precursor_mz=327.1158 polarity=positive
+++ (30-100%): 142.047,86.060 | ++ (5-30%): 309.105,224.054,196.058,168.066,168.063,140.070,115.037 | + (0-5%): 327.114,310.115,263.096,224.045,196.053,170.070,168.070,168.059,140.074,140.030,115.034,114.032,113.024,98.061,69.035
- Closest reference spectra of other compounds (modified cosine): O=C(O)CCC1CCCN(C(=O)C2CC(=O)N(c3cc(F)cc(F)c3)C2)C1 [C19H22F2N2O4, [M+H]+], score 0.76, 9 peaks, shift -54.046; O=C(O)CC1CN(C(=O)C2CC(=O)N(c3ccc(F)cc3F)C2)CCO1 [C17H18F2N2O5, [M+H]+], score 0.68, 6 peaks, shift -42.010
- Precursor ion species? [M+H]+
- Chemical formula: C15H16F2N2O4
- Substructure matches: carboxylic acid; amide; lactam; benzene ring; aryl fluoride
- Title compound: 4-{[1-(3,5-difluorophenyl)-5-oxopyrrolidin-3-yl]formamido}butanoic acid
- Any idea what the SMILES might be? O=C(O)CCCNC(=O)C1CC(=O)N(c2cc(F)cc(F)c2)C1
- Which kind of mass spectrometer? Bruker timsTOF Pro 2
- Energy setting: 20/40/60 eV combined
- Collision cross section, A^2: 172.3
